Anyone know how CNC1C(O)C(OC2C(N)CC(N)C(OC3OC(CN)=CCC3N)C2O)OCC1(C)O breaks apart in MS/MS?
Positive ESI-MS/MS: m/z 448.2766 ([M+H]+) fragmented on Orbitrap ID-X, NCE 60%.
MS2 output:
(254.150 36) [C12H20N3O3+]
(173.092 66) [C7H13N2O3+]
(163.108 44) [C6H15N2O3+]
(142.086 39) [C7H12NO2+]
(112.075 100) [C6H10NO+]
(110.060 39) [C6H8NO+]
(109.076 100) [C6H9N2+]
(100.075 73) [C5H10NO+]
(86.060 32) [C4H8NO+]
(84.080 42) [C5H10N+]
(82.065 53) [C5H8N+]
(72.080 35) [C4H10N+]
